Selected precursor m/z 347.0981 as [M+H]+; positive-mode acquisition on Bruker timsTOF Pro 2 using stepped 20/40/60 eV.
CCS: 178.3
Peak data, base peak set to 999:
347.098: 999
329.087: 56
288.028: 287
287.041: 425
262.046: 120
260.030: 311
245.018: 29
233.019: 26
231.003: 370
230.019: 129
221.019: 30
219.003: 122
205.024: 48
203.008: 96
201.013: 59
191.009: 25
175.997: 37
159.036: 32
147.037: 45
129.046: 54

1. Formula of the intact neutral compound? C16H15FN4O2S
2. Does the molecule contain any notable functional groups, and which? amide, benzene ring, pyrimidine, aryl fluoride
3. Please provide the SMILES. CCCNC(=O)Cc1nc2c(-c3ccccc3F)nsc2c(=O)[nH]1
